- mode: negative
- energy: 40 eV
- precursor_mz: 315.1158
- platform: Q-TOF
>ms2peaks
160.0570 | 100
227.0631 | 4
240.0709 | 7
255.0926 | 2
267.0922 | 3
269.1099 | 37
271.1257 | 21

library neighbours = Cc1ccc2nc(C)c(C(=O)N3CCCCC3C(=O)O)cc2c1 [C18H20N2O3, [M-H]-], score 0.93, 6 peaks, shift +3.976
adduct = [M-H]-
formula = C17H17FN2O3
fragments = 271.1257 C16H16FN2O-, 269.1099 C16H14FN2O-, 240.0709 C14H9FN2O-, 227.0631 C13H8FN2O-, 160.0570 C10H7FN-
neutral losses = CO2 (carbon dioxide) to 271.1257; CH2O2 (formic acid (or H2O + CO)) to 269.1099
rdbe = 10
smiles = Cc1nc2cc(F)ccc2cc1C(=O)N1CCCCC1C(=O)O
